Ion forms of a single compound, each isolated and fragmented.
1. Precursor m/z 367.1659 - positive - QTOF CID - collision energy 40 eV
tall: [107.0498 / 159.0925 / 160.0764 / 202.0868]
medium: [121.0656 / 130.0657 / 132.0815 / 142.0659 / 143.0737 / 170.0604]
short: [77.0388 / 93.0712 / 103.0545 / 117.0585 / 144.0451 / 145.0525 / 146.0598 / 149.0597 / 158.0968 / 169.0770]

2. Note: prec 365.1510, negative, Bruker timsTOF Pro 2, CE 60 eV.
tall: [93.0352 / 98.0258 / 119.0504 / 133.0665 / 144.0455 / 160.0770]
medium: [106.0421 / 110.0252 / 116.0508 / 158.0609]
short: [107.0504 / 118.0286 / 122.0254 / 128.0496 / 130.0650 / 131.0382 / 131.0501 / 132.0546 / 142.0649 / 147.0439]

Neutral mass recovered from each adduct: 366.1586 from 367.1659 as [M+H]+; 366.1583 from 365.1510 as [M-H]-.
formula: C21H22N2O4
fragments: from the [M+H]+ precursor, 202.0868 C12H12NO2+, 160.0764 C10H10NO+, 159.0925 C10H11N2+, 121.0656 C8H9O+, 107.0498 C7H7O+
smiles: COC(=O)C(Cc1c[nH]c2ccccc12)NC(=O)CCc1ccccc1O
name: methyl (2S)-2-[3-(2-hydroxyphenyl)propanamido]-3-(1H-indol-3-yl)propanoate
